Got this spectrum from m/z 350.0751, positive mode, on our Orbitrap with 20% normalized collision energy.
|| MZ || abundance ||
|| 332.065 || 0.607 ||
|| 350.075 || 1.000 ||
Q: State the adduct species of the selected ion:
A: [M+H]+
Q: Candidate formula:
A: C19H12FN3OS
Q: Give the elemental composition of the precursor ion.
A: C19H13FN3OS+
Q: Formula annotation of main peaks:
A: 332.065 C19H11FN3S+
Q: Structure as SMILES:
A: c1(-c2nc3ccccc3s2)ccccc1NC(=O)c1ccnc(F)c1
